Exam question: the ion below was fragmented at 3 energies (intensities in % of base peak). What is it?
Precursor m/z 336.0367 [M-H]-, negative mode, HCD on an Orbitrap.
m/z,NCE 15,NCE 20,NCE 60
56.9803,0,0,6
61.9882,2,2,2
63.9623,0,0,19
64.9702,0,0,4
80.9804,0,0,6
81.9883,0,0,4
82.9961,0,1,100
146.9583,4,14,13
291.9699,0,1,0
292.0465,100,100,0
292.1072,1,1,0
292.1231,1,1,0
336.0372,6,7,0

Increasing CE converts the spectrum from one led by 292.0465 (C14H14NO2S2-) to one led by 82.9961 (C4H3S-).
- Label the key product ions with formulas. 292.0465 C14H14NO2S2-; 146.9583 C4H3O2S2-; 82.9961 C4H3S-; 63.9623 O2S-
- Which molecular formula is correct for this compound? C15H15NO4S2
- Translate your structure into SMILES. O=C(O)c1cc(S(=O)(=O)N(Cc2ccccc2)C2CC2)cs1
